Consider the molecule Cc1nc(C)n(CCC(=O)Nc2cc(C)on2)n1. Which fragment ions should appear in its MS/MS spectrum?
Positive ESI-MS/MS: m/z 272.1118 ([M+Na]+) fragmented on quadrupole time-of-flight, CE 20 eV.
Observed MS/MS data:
peak_mz,Int.
112.0179,3
140.0133,4
140.0188,18
147.0879,2
175.0478,100
176.0437,3
252.0637,7
272.1112,9
